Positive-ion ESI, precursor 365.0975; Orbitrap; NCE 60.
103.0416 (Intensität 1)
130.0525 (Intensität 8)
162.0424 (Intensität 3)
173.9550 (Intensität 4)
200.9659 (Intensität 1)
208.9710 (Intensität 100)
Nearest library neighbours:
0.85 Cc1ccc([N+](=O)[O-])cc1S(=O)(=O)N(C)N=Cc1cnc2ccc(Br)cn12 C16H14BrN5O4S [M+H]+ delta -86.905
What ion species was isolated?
[M+H]+
Q: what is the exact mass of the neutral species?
364.0899
Molecular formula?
C16H21BrN4O
Identify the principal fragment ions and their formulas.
208.9710 C8H6BrN2+; 130.0525 C8H6N2+
Functional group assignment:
amide; secondary amine; pyridine; piperidine; imidazole; aryl bromide
Propose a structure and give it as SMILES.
CC(=O)N1CCCC(CNCc2cnc3ccc(Br)cn23)C1
